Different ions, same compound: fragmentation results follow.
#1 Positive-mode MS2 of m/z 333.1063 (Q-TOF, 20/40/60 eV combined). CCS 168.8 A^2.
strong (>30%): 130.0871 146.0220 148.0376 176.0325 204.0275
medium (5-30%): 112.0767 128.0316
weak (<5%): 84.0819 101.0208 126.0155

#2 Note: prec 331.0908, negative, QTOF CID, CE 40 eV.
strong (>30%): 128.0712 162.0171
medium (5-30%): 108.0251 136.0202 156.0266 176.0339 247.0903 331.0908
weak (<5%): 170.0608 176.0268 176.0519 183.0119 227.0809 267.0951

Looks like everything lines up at 332.0990 from 333.1063 as [M+H]+, 332.0981 from 331.0908 as [M-H]- neutral.
Question: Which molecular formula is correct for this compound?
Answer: C14H15F3N2O4
Question: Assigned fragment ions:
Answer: from the [M-H]- precursor, 176.0339 C7H5F3NO-; 162.0171 C6H3F3NO-; 156.0266 C7H4F2NO-; 136.0202 C7H3FNO-; 128.0712 C6H10NO2-
Question: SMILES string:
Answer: O=C(O)C1CCN(C(=O)Cn2cccc(C(F)(F)F)c2=O)CC1
